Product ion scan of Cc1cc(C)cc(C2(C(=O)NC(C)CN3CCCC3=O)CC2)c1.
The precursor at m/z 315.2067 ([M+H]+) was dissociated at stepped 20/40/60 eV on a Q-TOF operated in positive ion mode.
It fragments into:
[145.102; 100 / 130.078; 32 / 105.070; 31 / 315.207; 30 / 125.108; 22 / 126.092; 18 / 129.070; 14 / 117.070; 10 / 115.055; 10 / 173.097; 9 / 128.063; 7 / 91.054; 6]
